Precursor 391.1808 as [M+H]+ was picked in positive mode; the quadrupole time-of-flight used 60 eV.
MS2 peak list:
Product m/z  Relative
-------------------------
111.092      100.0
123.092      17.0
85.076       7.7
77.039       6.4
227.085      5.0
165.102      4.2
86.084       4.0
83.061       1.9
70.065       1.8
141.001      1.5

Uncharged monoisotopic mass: 390.1726. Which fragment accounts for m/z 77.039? C6H5+. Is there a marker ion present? 77.039 = phenyl. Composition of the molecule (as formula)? C19H26N4O3S. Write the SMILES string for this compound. c1ccccc1S(=O)(=O)N1CCN(C(=O)CCn2nc(C)c(C)c2C)CC1.
